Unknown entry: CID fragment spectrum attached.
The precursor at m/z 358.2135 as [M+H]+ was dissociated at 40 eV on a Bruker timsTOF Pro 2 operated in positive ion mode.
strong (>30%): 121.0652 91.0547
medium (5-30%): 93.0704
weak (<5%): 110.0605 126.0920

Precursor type [M+H]+; M(neutral) = 358.2135 - 1.0073 = 357.2062 Da.
Formula: C20H27N3O3, +2.7 ppm, RDBE 9 (one of 41 candidates at 10 ppm).
Diagnostic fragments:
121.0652 C8H9O+, loss of C12H19N3O2
110.0605 C6H8NO+, loss of C14H20N2O2
93.0704 C7H9+, loss of C13H19N3O3
91.0547 C7H7+, loss of C13H21N3O3; benzyl/tropylium
Candidate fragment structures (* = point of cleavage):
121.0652 *Cc1ccccc1OC
93.0704 *Cc1ccccc1*
91.0547 *Cc1ccccc1*
The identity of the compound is CCc1noc(CC)c1CNC(=O)N(Cc1ccccc1OC)C1CC1, formula C20H27N3O3.
